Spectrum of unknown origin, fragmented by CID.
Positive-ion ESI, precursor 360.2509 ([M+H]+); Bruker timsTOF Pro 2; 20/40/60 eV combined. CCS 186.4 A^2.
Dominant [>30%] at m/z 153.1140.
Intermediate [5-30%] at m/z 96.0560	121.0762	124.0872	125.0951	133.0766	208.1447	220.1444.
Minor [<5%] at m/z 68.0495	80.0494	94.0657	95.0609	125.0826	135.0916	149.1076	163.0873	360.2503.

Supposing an [M+H]+ ion, M works out to 360.2509 - 1.0073 = 359.2436 Da.
A 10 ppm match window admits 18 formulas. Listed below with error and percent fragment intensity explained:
C18H29N7O +0.7 ppm, 100%
C15H30FN7O2 -2.4 ppm, 90%
C16H34N5O2P -3.9 ppm, 90%
The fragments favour C18H29N7O (+0.7 ppm; RDBE 8).
Which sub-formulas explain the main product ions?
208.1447 C11H18N3O+, loss of C7H12N4
153.1140 C7H13N4+, loss of C11H17N3O
133.0766 C8H9N2+, loss of C10H21N5O
125.0951 C8H13O+, loss of C10H17N7
124.0872 C6H10N3+, loss of C12H20N4O
121.0762 C7H9N2+, loss of C11H21N5O
96.0560 C4H6N3+, loss of C14H24N4O
Fragment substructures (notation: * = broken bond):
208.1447 *C1CCC(=O)N(CC)C1c1cnn(C)c1
153.1140 *CNCc1c(C)nnn1CC
124.0872 *Cc1c(C)nnn1CC
Verdict: CCN1C(=O)CCC(CNCc2c(C)nnn2CC)C1c1cnn(C)c1 (formula C18H29N7O).
